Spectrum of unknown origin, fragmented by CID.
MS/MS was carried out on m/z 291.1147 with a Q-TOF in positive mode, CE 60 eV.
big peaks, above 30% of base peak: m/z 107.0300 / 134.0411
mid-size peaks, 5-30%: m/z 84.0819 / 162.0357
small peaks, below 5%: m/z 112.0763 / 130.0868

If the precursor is [M+H]+, then M = 291.1147 - 1.0073 = 290.1074 Da.
Taking C15H15FN2O3 from the 40 candidates at 10 ppm (+2.6 ppm error, RDBE 9).
Can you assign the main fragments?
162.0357 C9H5FNO+, loss of C6H11NO2
134.0411 C8H5FN+, loss of C7H11NO3
112.0763 C6H10NO+, loss of C9H6FNO2
84.0819 C5H10N+, loss of C10H6FNO3; tetrahydropyridinium (piperidine type)
Possible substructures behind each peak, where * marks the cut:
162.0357 *C(=O)c1cc2c(F)cccc2[nH]1
134.0411 *c1cc2c(F)cccc2[nH]1
84.0819 *C1CCCN(*)C1
The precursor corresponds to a C15H15FN2O3 species with structure O=C(O)C1CCCN(C(=O)c2cc3c(F)cccc3[nH]2)C1.
WARNING: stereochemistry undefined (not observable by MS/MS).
